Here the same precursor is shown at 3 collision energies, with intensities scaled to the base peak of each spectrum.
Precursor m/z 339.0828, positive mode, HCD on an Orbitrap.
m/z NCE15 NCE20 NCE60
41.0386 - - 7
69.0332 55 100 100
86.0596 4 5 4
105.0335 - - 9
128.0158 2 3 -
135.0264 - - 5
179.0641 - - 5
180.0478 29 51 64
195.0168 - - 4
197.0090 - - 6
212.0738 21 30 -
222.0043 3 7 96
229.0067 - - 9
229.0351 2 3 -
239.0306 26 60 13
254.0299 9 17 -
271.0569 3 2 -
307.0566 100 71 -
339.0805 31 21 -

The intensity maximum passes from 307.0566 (C14H15N2O2S2+) at low energy to 69.0332 (C4H5O+) at high energy.
1. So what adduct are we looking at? [M+H]+
2. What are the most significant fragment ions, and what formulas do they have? 307.0566 C14H15N2O2S2+; 254.0299 C11H12NO2S2+; 239.0306 C10H11N2OS2+; 222.0043 C10H8NOS2+; 212.0738 C10H14NO2S+; 180.0478 C9H10NOS+; 69.0332 C4H5O+
3. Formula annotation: C15H18N2O3S2
4. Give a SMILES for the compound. C1(C(=O)NC(=S)Nc2sc3c(c2C(=O)OC)CCCC3)CC1
